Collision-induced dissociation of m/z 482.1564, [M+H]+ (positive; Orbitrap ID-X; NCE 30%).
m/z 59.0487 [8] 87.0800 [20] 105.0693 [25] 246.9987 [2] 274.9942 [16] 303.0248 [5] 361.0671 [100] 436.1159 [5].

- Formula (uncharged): C25H27N3O3S2
- Formula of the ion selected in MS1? C25H28N3O3S2+
- Fragment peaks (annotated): 361.0671 C17H17N2O3S2+; 274.9942 C12H7N2O2S2+; 105.0693 C8H9+; 87.0800 C5H11O+; 59.0487 C3H7O+
- Count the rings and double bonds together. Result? 14
- In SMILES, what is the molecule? CCOCCCn1c(SCC(=O)NCc2ccc(C)cc2)nc2c(sc3ccccc32)c1=O
